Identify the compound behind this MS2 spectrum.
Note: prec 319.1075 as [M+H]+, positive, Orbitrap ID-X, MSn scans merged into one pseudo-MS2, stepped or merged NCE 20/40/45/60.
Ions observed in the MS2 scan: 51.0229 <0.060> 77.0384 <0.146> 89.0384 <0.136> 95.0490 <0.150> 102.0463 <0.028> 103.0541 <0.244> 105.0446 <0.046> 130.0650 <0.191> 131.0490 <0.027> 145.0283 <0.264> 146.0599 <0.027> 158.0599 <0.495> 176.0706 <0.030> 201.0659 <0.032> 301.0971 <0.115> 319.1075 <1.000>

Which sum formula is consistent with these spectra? C19H14N2O3
Q: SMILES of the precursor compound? c1cc(-c2cncc(CNC(=O)c3cc4ccccc4o3)c2)co1
